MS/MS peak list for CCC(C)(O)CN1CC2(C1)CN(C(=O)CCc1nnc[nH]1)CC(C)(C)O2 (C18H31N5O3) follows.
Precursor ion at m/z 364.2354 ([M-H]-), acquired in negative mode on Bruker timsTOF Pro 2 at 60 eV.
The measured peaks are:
92.026 3
94.042 100
95.025 12
122.036 53
Ion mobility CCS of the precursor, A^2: 188.1
